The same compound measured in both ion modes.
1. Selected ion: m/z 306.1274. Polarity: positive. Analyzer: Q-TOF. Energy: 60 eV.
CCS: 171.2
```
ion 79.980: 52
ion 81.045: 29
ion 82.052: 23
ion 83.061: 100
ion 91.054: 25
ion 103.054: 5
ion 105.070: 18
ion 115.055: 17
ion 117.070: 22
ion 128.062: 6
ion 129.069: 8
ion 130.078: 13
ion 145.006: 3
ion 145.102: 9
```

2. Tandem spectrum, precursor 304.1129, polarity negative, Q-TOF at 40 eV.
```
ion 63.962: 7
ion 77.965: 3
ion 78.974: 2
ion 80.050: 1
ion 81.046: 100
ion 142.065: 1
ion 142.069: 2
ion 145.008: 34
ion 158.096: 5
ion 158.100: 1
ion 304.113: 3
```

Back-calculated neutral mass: 305.1201 from 306.1274 as [M+H]+, 305.1202 from 304.1129 as [M-H]-.
- Formula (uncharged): C15H19N3O2S
- Interpreted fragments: from the [M-H]- precursor, 158.096 C11H12N-; 145.008 C4H5N2O2S-; 81.046 C4H5N2-; 77.965 NO2S-; 63.962 O2S-
- Compound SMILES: Cn1cc(S(=O)(=O)NC2CC(C)(C)c3ccccc32)cn1
